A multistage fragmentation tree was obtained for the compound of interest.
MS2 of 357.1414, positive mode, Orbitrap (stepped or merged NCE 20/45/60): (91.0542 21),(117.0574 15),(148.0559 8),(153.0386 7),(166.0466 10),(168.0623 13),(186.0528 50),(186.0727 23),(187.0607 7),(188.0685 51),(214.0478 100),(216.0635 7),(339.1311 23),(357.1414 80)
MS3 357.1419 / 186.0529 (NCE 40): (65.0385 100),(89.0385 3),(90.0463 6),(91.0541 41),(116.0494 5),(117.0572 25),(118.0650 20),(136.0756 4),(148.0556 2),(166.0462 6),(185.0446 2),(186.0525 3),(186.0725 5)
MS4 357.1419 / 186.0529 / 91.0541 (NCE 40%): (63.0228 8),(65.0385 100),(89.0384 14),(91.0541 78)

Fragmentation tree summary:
C17H20F3N2O3+, minus C8H13NO3 gives C9H7F3N+, minus C2F3N gives C7H7+
{"adduct": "[M+H]+", "formula": "C17H19F3N2O3", "smiles": "O=C(O)CC1CCCN(C(=O)c2cc(C3CC3)nc(C(F)(F)F)c2)C1"}
